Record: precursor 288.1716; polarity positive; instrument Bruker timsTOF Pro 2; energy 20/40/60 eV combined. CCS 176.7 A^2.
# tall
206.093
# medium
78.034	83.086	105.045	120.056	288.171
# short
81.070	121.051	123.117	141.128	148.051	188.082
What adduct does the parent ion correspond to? [M+H]+
State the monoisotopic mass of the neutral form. 287.1634
Report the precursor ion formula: C16H22N3O2+
For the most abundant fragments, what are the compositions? 206.093 C10H12N3O2+, 120.056 C6H6N3+, 78.034 C5H4N+
What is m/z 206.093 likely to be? C10H12N3O2+
Lost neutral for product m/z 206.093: C6H10
Best-fit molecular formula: C16H21N3O2
RDBE: 8
functional_groups: pyridine
What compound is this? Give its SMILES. CCC(OC1CCCCC1)c1nc(-c2ccccn2)no1
